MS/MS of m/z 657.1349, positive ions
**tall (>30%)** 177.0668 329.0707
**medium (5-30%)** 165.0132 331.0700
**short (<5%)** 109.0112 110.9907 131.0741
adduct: [2M+H]+
formula: C15H12N4O3S
smiles: O=[N+]([O-])c1ccc2c(c1)N(Cc1nnc(-c3cccs3)o1)CC2
name: 6-nitro-1-{[5-(thiophen-2-yl)-1,3,4-oxadiazol-2-yl]methyl}-2,3-dihydro-1H-indole
instrument: Bruker timsTOF Pro 2
collision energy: 20/40/60 eV combined
ccs: 235.2
